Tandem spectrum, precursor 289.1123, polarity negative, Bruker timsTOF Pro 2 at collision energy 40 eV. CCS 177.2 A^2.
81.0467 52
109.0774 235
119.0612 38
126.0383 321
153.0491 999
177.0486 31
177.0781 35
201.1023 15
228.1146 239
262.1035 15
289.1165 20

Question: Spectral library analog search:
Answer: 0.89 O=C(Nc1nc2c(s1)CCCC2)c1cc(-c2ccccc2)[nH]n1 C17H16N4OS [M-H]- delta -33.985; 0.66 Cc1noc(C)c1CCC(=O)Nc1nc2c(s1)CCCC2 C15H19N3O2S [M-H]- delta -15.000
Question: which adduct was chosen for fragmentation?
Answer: [M-H]-
Question: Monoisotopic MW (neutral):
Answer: 290.1201
Question: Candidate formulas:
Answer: C14H18N4OS (-1.9 ppm), C13H22O5S (+2.7 ppm), C16H19ClN2O (+3.4 ppm), C14H15FN4O2 (+5.8 ppm); 29 CHNOPSFCl formulas within 10 ppm
Question: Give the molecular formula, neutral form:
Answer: C14H18N4OS
Question: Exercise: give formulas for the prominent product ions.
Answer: 153.0491 C7H9N2S-, 126.0383 C6H8NS-, 109.0774 C6H9N2-
Question: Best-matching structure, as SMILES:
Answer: CCCc1cc(C(=O)Nc2nc3c(s2)CCCC3)[nH]n1
Question: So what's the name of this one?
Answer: 3-propyl-N-(4,5,6,7-tetrahydro-1,3-benzothiazol-2-yl)-1H-pyrazole-5-carboxamide
